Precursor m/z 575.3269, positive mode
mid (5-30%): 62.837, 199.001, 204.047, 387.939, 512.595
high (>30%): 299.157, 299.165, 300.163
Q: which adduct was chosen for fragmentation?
[2M+Na]+
What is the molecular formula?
C13H20N6O
Top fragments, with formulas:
299.157 C13H20N6NaO+
Candidate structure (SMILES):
CC(C)(C)n1cnc(C(=O)NCCCc2ncc[nH]2)n1
Instrument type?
Bruker timsTOF Pro 2
Energy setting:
20/40/60 eV combined
Collision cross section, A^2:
243.9
